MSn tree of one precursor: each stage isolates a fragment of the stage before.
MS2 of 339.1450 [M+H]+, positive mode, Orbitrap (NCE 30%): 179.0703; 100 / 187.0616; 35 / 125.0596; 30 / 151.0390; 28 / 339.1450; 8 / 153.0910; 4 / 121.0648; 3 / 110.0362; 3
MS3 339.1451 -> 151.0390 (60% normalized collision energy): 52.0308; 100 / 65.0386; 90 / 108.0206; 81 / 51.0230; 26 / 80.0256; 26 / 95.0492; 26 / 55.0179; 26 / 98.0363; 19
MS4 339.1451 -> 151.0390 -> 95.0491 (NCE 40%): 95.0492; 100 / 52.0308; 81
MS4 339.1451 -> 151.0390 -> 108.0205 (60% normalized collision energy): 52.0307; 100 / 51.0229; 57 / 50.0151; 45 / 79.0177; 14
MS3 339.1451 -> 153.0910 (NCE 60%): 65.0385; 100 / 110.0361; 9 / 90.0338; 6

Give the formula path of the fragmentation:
C18H19N4O3+ -(C10H12N4)-> C8H7O3+ -(C2O2)-> C6H7O+
C18H19N4O3+ -(C10H12N4)-> C8H7O3+ -(C2H3O)-> C6H4O2+
C18H19N4O3+ -(C9H6N4O)-> C9H13O2+
Which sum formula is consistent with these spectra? C18H18N4O3. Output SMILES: CCOc1ccc(C(=O)Nc2cccc(-c3ncn[nH]3)c2)cc1OC.
